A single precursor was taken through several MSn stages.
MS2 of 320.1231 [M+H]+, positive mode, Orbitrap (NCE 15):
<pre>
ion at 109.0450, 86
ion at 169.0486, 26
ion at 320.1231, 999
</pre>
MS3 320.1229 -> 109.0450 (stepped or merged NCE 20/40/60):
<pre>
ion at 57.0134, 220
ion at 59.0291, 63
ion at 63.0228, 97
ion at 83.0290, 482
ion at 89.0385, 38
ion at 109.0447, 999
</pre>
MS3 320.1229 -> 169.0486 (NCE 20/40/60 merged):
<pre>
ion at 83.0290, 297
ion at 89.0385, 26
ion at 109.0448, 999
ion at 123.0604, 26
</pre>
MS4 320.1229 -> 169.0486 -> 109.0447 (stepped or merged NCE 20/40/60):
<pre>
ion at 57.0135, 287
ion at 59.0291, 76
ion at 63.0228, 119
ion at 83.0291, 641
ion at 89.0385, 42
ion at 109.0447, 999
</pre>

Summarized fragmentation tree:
C16H19FN3OS+ -(C9H13N3OS)-> C7H6F+
formula	C16H18FN3OS
smiles	Cc1cc(=O)n(Cc2cccc(F)c2)c(N2CCSCC2)n1
